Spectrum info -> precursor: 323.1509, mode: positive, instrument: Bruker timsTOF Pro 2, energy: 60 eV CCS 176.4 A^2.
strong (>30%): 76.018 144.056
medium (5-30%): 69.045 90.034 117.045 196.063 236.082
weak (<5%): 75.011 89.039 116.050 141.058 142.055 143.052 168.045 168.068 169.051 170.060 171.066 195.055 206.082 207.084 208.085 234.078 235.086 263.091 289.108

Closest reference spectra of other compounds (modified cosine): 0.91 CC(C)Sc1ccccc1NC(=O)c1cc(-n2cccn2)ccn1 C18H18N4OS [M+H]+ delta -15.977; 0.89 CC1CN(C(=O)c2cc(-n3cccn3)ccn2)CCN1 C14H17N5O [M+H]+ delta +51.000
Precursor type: [M+H]+
So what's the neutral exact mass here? 322.1430
Molecular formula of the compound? C18H18N4O2
MS2 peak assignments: 144.056 C8H6N3+; 76.018 C5H2N+; 69.045 C3H5N2+
Suggested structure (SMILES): CC(C)Oc1ccccc1NC(=O)c1cc(-n2cccn2)ccn1
